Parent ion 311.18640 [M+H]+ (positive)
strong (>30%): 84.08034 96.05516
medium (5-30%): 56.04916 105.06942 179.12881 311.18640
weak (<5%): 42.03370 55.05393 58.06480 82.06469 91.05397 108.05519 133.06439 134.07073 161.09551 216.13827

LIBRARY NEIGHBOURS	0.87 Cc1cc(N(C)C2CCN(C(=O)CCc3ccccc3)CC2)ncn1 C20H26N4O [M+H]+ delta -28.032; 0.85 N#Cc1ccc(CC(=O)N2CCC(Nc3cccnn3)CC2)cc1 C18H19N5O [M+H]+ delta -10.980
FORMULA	C18H22N4O
FRAGMENTS	179.12881 C9H15N4+, 105.06942 C8H9+, 96.05516 C4H6N3+, 84.08034 C5H10N+, 56.04916 C3H6N+
DIAGNOSTIC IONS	84.08034 = tetrahydropyridinium (piperidine type)
GROUPS	amide, benzene ring, piperidine, pyrimidine
SMILES	O=C(CCc1ccccc1)N1CCC(Nc2ccncn2)CC1
INSTRUMENT	Orbitrap ID-X
COLLISION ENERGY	NCE 45%
